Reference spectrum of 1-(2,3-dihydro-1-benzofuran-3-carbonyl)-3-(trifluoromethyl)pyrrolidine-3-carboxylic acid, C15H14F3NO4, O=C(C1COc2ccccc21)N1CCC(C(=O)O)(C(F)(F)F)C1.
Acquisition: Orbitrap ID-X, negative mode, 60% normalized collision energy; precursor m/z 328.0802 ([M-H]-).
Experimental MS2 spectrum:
41.9981|11 [CNO-] / 78.0346|8 [C5H4N-] / 117.0344|25 [C8H5O-] / 119.0500|100 [C8H7O-] / 133.0294|8 [C8H5O2-] / 144.0454|10 [C9H6NO-] / 147.0451|56 [C9H7O2-] / 196.0770|10 [C13H10NO-]
